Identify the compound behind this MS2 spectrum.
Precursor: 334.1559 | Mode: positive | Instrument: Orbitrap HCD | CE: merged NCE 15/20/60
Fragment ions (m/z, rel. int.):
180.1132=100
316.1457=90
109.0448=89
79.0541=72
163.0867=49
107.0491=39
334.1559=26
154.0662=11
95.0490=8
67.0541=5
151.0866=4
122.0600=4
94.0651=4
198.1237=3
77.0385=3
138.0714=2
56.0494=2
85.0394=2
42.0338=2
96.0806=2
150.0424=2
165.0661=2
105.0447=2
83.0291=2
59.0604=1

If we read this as [M+H]+, the neutral should be 334.1559 - 1.0073 = 333.1486 Da.
Formula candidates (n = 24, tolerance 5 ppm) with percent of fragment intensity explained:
C17H20FN3O3 -0.7 ppm, 100%
C12H21ClFN7O +1.8 ppm, 99%
C10H20FN9OS -2.8 ppm, 99%
The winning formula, C17H20FN3O3, shows a -0.7 ppm deviation and RDBE 9.
Interpreting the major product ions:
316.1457 C17H19FN3O2+, loss of water (H2O)
180.1132 C9H14N3O+, loss of C8H7FO2
163.0867 C9H11N2O+, loss of C8H10FNO2
109.0448 C7H6F+, loss of C10H15N3O3; fluorobenzyl
79.0541 C6H7+, loss of C11H14FN3O3
Annotated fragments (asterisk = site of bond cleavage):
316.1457 *C1CC(c2nc(C)no2)CC1CNC(=O)Cc1ccc(F)cc1
180.1132 *NCC1CC(c2nc(C)no2)CC1*
163.0867 *CC1CC(c2nc(C)no2)CC1*
109.0448 *Cc1ccc(F)cc1
The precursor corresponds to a C17H20FN3O3 species with structure c1(F)ccc(CC(=O)NCC2CC(c3nc(C)no3)CC2O)cc1.
